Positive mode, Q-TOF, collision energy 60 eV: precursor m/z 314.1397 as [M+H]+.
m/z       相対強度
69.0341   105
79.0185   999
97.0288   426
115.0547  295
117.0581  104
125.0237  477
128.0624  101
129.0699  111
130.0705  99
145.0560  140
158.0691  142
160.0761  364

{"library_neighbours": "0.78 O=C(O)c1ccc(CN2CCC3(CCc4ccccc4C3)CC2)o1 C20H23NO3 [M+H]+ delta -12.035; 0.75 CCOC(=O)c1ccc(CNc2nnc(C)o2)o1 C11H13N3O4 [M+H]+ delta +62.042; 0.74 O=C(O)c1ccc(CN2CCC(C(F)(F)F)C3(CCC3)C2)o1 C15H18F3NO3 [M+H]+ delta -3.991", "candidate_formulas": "C12H25Cl2N3O2 (+0.1 ppm), C8H20FN7O3S (-2.6 ppm), C18H19NO4 (+3.2 ppm); 36 CHNOPSFCl formulas within 10 ppm", "formula": "C18H19NO4", "precursor_ion": "C18H20NO4+", "fragments": "125.0237 C6H5O3+; 97.0288 C5H5O2+; 79.0185 C5H3O+", "smiles": "COc1ccc2c(c1)C1(CC1)CN(Cc1ccc(C(=O)O)o1)C2"}
